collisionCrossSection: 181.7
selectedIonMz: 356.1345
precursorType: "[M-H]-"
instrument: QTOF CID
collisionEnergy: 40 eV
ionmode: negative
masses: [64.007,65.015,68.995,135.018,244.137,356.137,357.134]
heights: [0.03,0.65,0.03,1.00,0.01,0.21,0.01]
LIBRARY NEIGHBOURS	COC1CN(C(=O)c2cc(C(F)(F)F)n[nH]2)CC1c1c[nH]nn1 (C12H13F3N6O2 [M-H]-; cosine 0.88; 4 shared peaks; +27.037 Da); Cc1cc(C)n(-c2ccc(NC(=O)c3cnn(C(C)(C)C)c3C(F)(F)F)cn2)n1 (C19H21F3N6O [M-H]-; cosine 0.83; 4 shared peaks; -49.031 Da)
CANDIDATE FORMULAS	C15H18F3N5O2 (+1.4 ppm), C18H20FN5S (-1.6 ppm), C12H19F4N5O3 (-1.8 ppm), C13H20FN7O2S (+9.7 ppm); 66 CHNOPSFCl formulas within 10 ppm
FORMULA	C15H18F3N5O2
FRAGMENTS	135.018 C4H2F3N2-
SMILES	Cn1nccc1C1OCCCC1CNC(=O)c1cc(C(F)(F)F)n[nH]1
